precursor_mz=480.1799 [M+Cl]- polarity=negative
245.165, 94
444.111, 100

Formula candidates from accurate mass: C19H34F3NO5S (-1.1 ppm), C25H27N5O3 (-2.0 ppm), C17H29ClFN9O2 (-2.6 ppm), C23H26F3N5O (+3.5 ppm), C18H40NO5PS2 (+4.4 ppm); 65 CHNOPSFCl formulas within 5 ppm
What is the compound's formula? C25H27N5O3
Propose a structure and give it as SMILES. c1nn(CCNC(=O)Cc2ccc(OCC)cc2)c2ncn(Cc3ccccc3C)c(=O)c12
Instrument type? Orbitrap ID-X
Which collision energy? 20% (normalized)
